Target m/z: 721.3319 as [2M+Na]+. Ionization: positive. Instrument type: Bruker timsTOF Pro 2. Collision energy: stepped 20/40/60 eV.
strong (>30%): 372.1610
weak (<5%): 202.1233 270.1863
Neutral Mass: 349.1712
Formula: C19H27NO3S
Rdbe: 7
Smiles: CCCC1c2ccccc2CCN1C(=O)CC1(CS(C)(=O)=O)CC1
